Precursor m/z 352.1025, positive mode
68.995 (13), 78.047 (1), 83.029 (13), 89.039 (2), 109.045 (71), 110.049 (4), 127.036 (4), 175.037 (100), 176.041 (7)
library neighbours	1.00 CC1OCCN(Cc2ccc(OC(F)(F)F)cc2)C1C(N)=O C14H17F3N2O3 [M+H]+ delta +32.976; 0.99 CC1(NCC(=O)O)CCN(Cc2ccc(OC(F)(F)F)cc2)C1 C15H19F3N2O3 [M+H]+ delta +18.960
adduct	[M+H]+
candidate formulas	C10H24ClFN3O3PS (+1.0 ppm), C15H12F3N5O2 (+2.6 ppm), C11H19FN5O3PS (+6.3 ppm); 93 CHNOPSFCl formulas within 10 ppm
formula	C15H12F3N5O2
fragments	175.037 C8H6F3O+, 127.036 C7H5F2+, 68.995 CF3+
groups	amide, benzene ring, pyridine, trifluoromethyl
smiles	Cn1nnc2c(C(=O)NCc3ccc(OC(F)(F)F)cc3)ccnc21
instrument	Bruker timsTOF Pro 2
collision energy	60 eV
ccs	182.1
